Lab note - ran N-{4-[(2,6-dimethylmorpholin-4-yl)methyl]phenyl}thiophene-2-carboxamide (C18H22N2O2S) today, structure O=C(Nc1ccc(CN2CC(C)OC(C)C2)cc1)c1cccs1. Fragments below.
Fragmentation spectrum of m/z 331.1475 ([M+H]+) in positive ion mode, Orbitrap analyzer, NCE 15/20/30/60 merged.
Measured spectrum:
107.0488 63
110.9896 999 C5H3OS+
120.0441 22 C7H6NO+
176.1071 23 C11H14NO+
216.0478 871 C12H10NOS+
331.1477 80 C18H23N2O2S+
